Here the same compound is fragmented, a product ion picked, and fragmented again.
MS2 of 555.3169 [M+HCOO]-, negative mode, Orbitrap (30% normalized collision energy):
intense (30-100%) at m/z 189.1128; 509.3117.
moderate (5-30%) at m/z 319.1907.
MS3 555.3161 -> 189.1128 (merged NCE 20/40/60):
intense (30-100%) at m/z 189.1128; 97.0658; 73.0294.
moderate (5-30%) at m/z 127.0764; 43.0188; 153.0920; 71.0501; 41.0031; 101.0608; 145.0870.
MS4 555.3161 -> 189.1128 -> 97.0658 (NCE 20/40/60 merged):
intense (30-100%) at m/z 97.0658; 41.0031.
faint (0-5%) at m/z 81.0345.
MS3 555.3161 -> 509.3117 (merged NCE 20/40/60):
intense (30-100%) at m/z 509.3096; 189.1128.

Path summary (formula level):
C29H47O10- -(C20H30O6)-> C9H17O4- -(C3H8O3)-> C6H9O-
C29H47O10- -(CH2O2)-> C28H45O8-
Question: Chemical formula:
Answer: C28H46O8
Question: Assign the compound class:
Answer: Bile acids, alcohols and derivatives
Question: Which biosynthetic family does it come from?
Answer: Terpenoids / Steroids / Ecdysteroids
Question: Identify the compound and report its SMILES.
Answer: CC(CC(O)C(C)(O)C1CCC2(O)C3=CC(=O)C4CC(O)C(O)CC4(C)C3CCC12C)C(C)(O)CO
Question: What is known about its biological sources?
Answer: Chenopodium quinoa
